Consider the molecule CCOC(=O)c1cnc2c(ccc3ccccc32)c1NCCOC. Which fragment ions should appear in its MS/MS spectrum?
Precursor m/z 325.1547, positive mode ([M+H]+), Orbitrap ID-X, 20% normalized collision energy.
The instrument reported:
**STRONG (> 30 %)** 325.1541 [C19H21N2O3+]
**MEDIUM (5–30 %)** 297.1232 [C17H17N2O3+]
**WEAK (≤ 5 %)** 174.0909 202.0857
